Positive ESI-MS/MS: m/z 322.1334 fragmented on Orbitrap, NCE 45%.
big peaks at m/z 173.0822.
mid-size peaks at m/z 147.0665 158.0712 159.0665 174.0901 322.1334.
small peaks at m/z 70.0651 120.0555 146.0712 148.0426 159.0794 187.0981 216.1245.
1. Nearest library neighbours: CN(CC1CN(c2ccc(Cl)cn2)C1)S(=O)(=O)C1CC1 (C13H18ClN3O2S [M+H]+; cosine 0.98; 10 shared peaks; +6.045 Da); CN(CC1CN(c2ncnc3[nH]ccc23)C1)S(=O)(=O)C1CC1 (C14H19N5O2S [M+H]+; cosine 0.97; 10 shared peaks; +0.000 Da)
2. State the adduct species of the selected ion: [M+H]+
3. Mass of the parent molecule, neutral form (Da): 321.1259
4. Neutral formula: C14H19N5O2S
5. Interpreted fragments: 173.0822 C9H9N4+; 159.0665 C8H7N4+; 147.0665 C7H7N4+
